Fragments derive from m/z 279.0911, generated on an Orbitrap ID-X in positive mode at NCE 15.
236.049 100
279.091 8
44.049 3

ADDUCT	[M+H]+
FORMULA	C12H14N4O2S
FRAGMENTS	236.049 C10H10N3O2S+
GROUPS	amide, tertiary amine, thiazole
SMILES	Cc1cc(C(=O)Nc2nc3c(s2)CN(C)CC3)on1
